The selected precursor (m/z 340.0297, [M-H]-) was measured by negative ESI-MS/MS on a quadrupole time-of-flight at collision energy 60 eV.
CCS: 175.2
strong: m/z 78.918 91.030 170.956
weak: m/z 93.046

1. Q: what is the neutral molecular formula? C13H16BrN3O3
2. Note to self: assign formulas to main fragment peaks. 170.956 C5H4BrN2-, 91.030 C5H3N2-, 78.918 Br-
3. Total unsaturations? 7
4. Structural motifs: carboxylic acid, urea, pyridine, aryl bromide
5. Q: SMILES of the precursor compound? N(C(=O)NC1CCC(C(=O)O)CC1)c1ccncc1Br
